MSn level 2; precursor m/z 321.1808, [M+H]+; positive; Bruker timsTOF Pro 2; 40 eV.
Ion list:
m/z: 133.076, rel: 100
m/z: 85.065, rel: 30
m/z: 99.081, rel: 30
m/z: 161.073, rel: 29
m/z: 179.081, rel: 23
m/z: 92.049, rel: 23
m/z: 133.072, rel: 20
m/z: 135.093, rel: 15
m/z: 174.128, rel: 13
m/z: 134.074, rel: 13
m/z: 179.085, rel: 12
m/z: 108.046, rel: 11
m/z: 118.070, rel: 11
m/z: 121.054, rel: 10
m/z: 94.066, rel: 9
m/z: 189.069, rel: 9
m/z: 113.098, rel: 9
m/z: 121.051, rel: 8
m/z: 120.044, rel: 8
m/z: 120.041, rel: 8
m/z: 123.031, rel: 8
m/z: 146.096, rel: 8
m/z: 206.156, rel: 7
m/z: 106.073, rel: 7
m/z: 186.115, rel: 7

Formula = C17H24N2O4
Smiles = CCC1(CC)C(OC)CC1N(C)C(=O)c1ccnc(C(=O)O)c1
